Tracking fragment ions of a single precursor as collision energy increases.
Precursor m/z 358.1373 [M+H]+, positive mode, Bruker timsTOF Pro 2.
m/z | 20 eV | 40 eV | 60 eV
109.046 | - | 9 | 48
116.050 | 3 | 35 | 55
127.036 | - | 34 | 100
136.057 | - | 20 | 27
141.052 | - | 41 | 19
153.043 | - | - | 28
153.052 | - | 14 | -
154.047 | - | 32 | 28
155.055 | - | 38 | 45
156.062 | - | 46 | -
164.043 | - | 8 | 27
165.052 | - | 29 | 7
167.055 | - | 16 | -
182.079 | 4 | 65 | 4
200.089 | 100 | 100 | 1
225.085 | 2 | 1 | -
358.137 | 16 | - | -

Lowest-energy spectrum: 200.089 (C10H12F2NO+) on top. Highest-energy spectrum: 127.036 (C7H5F2+) on top.
Fragments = 200.089 C10H12F2NO+, 182.079 C10H10F2N+, 167.055 C9H7F2N+, 165.052 C10H7F2+, 164.043 C10H6F2+, 156.062 C8H8F2N+, 155.055 C8H7F2N+, 154.047 C8H6F2N+
Formula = C19H17F2N3O2
Smiles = c1cc(C#N)ccc1CNC(=O)N1CCOC(c2ccc(F)c(F)c2)C1
